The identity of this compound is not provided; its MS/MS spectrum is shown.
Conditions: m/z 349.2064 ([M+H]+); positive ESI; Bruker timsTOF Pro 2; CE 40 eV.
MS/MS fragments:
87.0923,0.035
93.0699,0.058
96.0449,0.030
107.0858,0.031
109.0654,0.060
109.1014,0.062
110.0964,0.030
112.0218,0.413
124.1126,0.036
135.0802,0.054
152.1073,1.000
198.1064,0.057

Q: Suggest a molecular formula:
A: C18H28N4OS
Q: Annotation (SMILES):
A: Cc1ncc(CN2CCN(C(=O)CC3CC4CCC(C3)N4)CC2)s1
Q: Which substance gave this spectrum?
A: 2-{8-azabicyclo[3.2.1]octan-3-yl}-1-{4-[(2-methyl-1,3-thiazol-5-yl)methyl]piperazin-1-yl}ethan-1-one
